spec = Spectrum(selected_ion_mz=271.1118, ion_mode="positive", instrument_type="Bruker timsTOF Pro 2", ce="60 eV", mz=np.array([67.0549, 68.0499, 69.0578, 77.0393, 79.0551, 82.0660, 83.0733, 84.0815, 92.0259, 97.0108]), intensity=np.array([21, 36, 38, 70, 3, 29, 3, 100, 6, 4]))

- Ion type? [M+H]+
- Which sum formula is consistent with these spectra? C12H18N2O3S
- Can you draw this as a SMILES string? COc1ccccc1S(=O)(=O)NC(CN)C1CC1
